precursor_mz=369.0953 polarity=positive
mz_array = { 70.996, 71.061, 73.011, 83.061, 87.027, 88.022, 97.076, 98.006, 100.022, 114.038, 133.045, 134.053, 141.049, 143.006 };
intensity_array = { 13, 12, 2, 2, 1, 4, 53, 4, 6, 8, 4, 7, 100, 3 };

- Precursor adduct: [M+H]+
- Formula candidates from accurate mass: C16H18ClFN4OS (+1.7 ppm), C9H15ClF2N10S (+5.9 ppm), C10H18Cl2F4N6 (-7.0 ppm); 148 CHNOPSFCl formulas within 10 ppm
- What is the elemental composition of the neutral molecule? C16H18ClFN4OS
- Main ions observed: 141.049 C6H9N2S+; 134.053 C9H7F+; 100.022 C4H6NS+; 97.076 C5H9N2+; 71.061 C3H7N2+
- Top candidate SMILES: CN(C)c1nc(CNC(=O)NC2CC2c2ccc(Cl)c(F)c2)cs1
- Instrument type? Bruker timsTOF Pro 2
- CE: 60 eV
- Collision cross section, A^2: 189.2
